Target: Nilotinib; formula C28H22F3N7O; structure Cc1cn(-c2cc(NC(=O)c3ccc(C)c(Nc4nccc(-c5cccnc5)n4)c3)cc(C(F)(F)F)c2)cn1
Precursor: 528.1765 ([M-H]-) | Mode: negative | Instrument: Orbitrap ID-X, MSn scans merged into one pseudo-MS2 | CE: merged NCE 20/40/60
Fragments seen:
41.998|2%; 81.046|9%; 171.067|6%; 193.058|3%; 201.028|4%; 213.064|6%; 239.043|8%; 240.075|100%; 266.054|25%; 528.174|38%
